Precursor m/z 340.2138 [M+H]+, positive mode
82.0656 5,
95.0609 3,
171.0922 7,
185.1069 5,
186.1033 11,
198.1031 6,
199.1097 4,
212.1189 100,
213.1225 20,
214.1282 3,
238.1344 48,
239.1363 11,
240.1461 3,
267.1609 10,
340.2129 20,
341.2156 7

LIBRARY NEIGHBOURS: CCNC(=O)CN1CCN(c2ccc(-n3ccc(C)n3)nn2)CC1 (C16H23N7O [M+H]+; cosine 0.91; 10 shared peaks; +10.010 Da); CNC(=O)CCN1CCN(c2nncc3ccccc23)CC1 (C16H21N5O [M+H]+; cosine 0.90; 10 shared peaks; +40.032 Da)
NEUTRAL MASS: 339.2059
CANDIDATE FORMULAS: C19H25N5O (+1.8 ppm), C14H25F4N5 (+5.6 ppm), C16H29N5OS (-8.1 ppm); 22 CHNOPSFCl formulas within 10 ppm
FORMULA: C19H25N5O
SMILES: CCNC(=O)CN1CCN(c2ccnc(Cc3ccccc3)n2)CC1
INSTRUMENT: Bruker timsTOF Pro 2
COLLISION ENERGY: 40 eV
CCS: 192.8
